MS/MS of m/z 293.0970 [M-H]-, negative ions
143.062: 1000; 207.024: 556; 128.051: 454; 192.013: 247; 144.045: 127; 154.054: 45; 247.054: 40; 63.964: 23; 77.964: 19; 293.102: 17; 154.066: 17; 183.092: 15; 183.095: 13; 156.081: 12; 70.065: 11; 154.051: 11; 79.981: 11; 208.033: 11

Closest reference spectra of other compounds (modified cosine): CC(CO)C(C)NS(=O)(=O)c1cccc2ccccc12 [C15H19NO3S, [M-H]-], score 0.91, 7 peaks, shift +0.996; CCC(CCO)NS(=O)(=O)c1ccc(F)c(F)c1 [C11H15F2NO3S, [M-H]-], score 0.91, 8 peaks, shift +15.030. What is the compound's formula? C14H18N2O3S. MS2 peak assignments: 247.054 C12H11N2O2S-; 207.024 C9H7N2O2S-; 192.013 C9H6NO2S-; 154.054 C4H12NO3S-; 128.051 C9H6N-. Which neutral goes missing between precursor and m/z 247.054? C2H6O. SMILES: CCC(CCO)NS(=O)(=O)c1cccc2ncccc12. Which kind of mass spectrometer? Bruker timsTOF Pro 2. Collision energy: 40 eV. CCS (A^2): 162.6.
